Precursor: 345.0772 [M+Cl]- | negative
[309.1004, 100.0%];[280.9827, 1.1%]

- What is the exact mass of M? 310.1075
- What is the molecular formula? C11H17F3N4OS
- Proposed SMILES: C1N(CCNc2nc(C(F)(F)F)ns2)CCOC1(C)C
- Which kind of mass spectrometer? Orbitrap ID-X
- CE: 20% (normalized)
